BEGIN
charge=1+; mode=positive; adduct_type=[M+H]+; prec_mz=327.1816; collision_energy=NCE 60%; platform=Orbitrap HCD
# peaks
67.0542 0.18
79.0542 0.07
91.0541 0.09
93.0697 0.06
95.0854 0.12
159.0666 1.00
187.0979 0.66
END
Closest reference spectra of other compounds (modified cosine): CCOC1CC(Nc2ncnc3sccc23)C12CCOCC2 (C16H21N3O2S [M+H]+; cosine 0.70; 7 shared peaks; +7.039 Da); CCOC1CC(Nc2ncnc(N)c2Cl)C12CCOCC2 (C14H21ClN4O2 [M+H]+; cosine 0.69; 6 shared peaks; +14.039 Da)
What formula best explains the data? C18H22N4O2
Interpreted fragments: 187.0979 C10H11N4+, 159.0666 C8H7N4+, 67.0542 C5H7+
Q: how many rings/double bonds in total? 10
Proposed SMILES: CCn1c(NC(=O)CCC2CCOCC2)nc2cc(C#N)ccc21
